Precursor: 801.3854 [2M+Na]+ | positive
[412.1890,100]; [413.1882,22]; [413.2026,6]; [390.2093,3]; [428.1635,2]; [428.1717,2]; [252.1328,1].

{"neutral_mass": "389.1991", "formula": "C25H27NO3", "precursor_ion": "C50H54N2NaO6+", "fragments": "412.1890 C25H27NNaO3+", "smiles": "COc1ccc(CN(C)C(=O)CC(c2ccccc2)c2ccccc2)cc1OC", "name": "N-[(3,4-dimethoxyphenyl)methyl]-N-methyl-3,3-diphenylpropanamide", "instrument": "Bruker timsTOF Pro 2", "collision_energy": "40 eV", "ccs": "282.4"}
